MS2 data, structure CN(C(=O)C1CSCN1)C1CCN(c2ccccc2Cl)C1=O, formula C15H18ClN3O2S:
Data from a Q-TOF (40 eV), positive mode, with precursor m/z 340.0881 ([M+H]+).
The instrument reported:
88.0223 (21) C3H6NS+
138.0110 (3) C7H5ClN+
140.0267 (100) C7H7ClN+
207.0686 (6) C11H12ClN2+
209.0851 (4) C11H14ClN2+
225.0796 (5) C11H14ClN2O+
237.0795 (5) C12H14ClN2O+
Collision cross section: 175.3
